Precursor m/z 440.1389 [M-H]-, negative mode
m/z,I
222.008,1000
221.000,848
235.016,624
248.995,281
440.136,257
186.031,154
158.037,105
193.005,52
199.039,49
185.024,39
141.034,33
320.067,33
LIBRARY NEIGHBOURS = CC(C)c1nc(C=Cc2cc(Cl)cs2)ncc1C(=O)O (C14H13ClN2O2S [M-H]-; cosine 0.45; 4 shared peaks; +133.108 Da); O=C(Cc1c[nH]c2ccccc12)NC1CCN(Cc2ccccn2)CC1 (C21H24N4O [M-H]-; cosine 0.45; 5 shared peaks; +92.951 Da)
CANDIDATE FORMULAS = C23H24ClN3O4 (+1.5 ppm), C21H29ClNO5P (-2.3 ppm), C13H21F6N5O5 (+3.4 ppm); 110 CHNOPSFCl formulas within 5 ppm
FORMULA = C23H24ClN3O4
SMILES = C1CN(CCc2ccccn2)CCN1C(=O)Cc1c(C)c2cc(Cl)c(O)cc2oc1=O
INSTRUMENT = Orbitrap ID-X, MSn scans merged into one pseudo-MS2
COLLISION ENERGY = stepped or merged NCE 20/40/60
